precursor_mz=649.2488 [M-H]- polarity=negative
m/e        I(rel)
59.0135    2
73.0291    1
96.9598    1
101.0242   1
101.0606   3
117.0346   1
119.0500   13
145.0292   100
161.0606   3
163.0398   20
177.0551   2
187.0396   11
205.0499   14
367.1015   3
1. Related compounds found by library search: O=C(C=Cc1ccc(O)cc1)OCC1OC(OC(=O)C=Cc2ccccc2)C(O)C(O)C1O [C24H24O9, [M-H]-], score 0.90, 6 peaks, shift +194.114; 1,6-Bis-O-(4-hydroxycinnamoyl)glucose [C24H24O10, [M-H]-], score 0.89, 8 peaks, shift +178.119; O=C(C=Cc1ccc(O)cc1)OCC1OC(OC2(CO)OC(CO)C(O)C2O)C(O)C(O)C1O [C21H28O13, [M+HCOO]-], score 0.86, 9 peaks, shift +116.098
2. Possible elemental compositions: C28H40FN8O5PS (-0.5 ppm), C32H42O14 (-2.1 ppm), C35H43ClF3O4P (+3.3 ppm), C27H47ClF3N2O6PS (+4.3 ppm); 443 CHNOPSFCl formulas within 5 ppm
3. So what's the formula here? C32H42O14
4. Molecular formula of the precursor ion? C32H41O14-
5. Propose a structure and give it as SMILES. CC(=O)OCC1(O)CCC2C(COC3OC(CO)C(O)C(O)C3OC(=O)C=Cc3ccc(O)cc3)=COC(OC(=O)CC(C)C)C21
6. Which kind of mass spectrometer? Orbitrap ID-X
7. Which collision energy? NCE 30%
